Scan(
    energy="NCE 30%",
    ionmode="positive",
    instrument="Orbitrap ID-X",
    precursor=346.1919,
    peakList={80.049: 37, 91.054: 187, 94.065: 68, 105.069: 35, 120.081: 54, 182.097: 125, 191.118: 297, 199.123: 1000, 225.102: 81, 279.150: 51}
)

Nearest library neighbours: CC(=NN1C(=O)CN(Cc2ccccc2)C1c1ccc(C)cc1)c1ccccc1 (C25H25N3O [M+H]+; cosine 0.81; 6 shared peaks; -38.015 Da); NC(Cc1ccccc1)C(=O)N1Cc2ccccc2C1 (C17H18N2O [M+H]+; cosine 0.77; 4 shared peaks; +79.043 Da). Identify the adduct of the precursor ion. [M+H]+. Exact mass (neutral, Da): 345.1841. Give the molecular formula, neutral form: C22H23N3O. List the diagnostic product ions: 91.054 = benzyl/tropylium. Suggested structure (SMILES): Cc1ccc(NC(=O)N2CCn3cccc3C2c2ccccc2)cc1C.
